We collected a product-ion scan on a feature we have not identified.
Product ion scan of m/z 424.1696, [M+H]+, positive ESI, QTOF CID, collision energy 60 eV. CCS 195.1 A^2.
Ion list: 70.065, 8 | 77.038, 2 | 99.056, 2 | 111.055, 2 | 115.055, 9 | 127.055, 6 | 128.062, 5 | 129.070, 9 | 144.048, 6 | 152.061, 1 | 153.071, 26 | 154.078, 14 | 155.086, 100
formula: C23H25N3O3S
groups: amide; thioether; benzene ring
smiles: C1CC1N(C(=O)CSCC(=O)Nc1cc(C)on1)C(C)c1cccc2ccccc12
name: N-cyclopropyl-2-({[(5-methyl-1,2-oxazol-3-yl)carbamoyl]methyl}sulfanyl)-N-[1-(naphthalen-1-yl)ethyl]acetamide
